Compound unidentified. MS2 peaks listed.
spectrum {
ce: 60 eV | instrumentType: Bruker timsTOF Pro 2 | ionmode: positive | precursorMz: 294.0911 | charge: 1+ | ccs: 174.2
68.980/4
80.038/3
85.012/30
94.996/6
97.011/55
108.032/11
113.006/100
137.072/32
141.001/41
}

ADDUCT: [M+H]+
FORMULA: C13H15N3O3S
SMILES: CCCc1cc(C(=O)NCc2ccc(C(=O)O)s2)[nH]n1
NAME: 5-{[(3-propyl-1H-pyrazol-5-yl)formamido]methyl}thiophene-2-carboxylic acid
